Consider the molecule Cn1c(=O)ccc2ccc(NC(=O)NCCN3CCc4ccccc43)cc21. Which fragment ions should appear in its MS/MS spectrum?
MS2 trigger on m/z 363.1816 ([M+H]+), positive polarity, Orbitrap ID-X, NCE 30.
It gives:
strong (>30%): 244.1081 201.0657 163.1228 146.0961
medium (5-30%): 189.1022 175.0866 133.0840 132.0806
weak (<5%): 145.0884
